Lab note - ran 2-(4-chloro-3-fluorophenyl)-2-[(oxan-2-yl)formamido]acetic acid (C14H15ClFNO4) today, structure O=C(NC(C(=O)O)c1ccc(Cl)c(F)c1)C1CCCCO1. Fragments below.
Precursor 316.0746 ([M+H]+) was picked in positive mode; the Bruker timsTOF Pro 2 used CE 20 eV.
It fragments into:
+ (≤ 5 %) | 67.055 [C5H7+]
++ (5–30 %) | 130.087 [C6H12NO2+] / 158.017 [C7H6ClFN+] / 186.996 [C8H5ClFO2+] / 204.023 [C8H8ClFNO2+] / 270.070 [C13H14ClFNO2+] / 316.075 [C14H16ClFNO4+]
+++ (> 30 %) | 85.066 [C5H9O+]
Ion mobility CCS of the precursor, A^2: 171.9
